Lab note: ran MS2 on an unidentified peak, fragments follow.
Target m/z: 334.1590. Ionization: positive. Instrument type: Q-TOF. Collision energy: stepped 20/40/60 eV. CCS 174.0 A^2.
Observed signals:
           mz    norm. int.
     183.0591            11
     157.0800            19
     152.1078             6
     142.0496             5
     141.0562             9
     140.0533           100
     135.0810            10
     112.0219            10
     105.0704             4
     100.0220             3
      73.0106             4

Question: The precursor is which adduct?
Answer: [M+H]+
Question: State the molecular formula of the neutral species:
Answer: C17H23N3O2S
Question: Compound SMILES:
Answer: CCC(NC(=O)NCCc1ccccc1OC)c1nc(C)cs1
Question: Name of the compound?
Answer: 1-[2-(2-methoxyphenyl)ethyl]-3-[1-(4-methyl-1,3-thiazol-2-yl)propyl]urea
